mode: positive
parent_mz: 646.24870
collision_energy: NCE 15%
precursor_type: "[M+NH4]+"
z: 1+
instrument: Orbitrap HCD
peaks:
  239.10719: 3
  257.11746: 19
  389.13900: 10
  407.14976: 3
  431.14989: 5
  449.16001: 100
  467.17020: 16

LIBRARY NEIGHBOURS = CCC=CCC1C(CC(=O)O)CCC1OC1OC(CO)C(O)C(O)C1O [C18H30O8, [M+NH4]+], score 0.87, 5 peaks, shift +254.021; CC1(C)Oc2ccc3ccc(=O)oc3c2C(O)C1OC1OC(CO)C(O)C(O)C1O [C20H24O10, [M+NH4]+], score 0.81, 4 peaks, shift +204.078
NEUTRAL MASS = 628.2156
CANDIDATE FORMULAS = C24H31F3N10O5S (-0.5 ppm), C31H31F3N4O7 (+0.6 ppm), C32H36O13 (-1.1 ppm), C27H38FN4O8PS (+2.7 ppm), C18H38F2N8O10S2 (+4.5 ppm); 448 CHNOPSFCl formulas within 5 ppm
FORMULA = C32H36O13
FRAGMENTS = 467.17020 C26H27O8+; 449.16001 C26H25O7+; 431.14989 C26H23O6+; 389.13900 C24H21O5+
CLASS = Macrolides and analogues
SMILES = CC=C1C(OC2OC(CO)C(O)C(O)C2O)OC=C2C(=O)OCCc3ccc(O)c(c3)Oc3ccc(cc3)CCOC(=O)CC21
REPORTED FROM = Fraxinus uhdei
